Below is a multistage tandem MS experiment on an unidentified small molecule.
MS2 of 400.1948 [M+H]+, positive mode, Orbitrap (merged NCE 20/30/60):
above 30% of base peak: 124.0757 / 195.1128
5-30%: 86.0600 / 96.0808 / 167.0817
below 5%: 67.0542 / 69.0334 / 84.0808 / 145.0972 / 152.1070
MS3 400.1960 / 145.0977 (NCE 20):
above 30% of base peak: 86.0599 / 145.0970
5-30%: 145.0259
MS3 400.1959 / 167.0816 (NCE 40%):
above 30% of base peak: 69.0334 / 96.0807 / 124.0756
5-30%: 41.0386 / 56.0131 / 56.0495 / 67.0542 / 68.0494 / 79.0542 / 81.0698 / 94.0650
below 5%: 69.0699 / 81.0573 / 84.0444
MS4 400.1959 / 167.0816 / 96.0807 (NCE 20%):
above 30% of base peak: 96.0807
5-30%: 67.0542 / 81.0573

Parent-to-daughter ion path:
C18H25F3N5O2+, minus C10H14F3N3 gives C8H11N2O2+, minus C2HNO2 gives C6H10N+
FORMULA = C18H24F3N5O2
SMILES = O=C(Nc1cn(CC(F)(F)F)nc1C1CC1)N1CCC(N2CCCC2=O)CC1
